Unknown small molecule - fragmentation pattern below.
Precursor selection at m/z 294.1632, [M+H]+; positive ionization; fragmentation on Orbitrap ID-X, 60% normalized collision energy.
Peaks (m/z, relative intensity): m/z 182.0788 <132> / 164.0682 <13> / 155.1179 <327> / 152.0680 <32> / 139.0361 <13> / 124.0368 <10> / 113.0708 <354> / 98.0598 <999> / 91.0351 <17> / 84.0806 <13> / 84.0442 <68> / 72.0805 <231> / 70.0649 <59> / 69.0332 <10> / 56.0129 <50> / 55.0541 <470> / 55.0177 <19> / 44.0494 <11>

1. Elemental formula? C15H23N3OS
2. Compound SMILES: CC(CNC(=O)N1CCCC1)N1CCc2sccc2C1
